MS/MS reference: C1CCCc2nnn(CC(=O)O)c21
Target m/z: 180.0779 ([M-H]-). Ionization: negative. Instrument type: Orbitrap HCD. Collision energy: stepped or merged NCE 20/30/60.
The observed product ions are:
peak_mz 180.078 | int 100 | label C8H10N3O2-
peak_mz 136.088 | int 12 | label C7H10N3-
peak_mz 134.072 | int 85 | label C7H8N3-
peak_mz 132.056 | int 2 | label C7H6N3-
peak_mz 122.072 | int 25 | label C6H8N3-
peak_mz 120.057 | int 3 | label C6H6N3-
peak_mz 107.037 | int 2
